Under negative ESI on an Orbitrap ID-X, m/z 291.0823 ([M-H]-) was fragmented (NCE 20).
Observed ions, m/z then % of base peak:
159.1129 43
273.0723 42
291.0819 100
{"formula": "C10H16N2O8", "fragments": "273.0723 C10H13N2O7-, 159.1129 C7H15N2O2-", "rdbe": "4", "np_class": "Amino acids and Peptides; Small peptides; Aminoacids", "smiles": "O=C(O)CN(CCN(CC(=O)O)CC(=O)O)CC(=O)O", "name": "EDTA", "reported_from": "Perilla frutescens, Microcystis aeruginosa"}
